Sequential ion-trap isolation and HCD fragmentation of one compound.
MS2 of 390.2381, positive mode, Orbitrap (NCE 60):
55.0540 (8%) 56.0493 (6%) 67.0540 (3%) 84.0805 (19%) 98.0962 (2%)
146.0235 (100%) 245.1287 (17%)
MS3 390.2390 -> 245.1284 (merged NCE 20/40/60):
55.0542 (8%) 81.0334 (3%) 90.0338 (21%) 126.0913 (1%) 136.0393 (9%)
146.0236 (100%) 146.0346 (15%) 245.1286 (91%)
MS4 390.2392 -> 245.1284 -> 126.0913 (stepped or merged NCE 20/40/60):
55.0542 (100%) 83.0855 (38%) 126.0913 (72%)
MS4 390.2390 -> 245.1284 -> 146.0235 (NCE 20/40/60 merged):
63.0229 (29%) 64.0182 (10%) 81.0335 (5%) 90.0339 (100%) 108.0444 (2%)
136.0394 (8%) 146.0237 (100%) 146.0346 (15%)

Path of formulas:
C21H32N3O4+ -(C7H15NO2)-> C14H17N2O2+ -(C7H5NO)-> C7H12NO+
C21H32N3O4+ -(C7H15NO2)-> C14H17N2O2+ -(C6H13N)-> C8H4NO2+
{"adduct": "[M+H]+", "formula": "C21H31N3O4", "smiles": "O=C(Nc1ccc(C(=O)N2CCCCCC2)cc1)N1CCC(OCCO)CC1"}
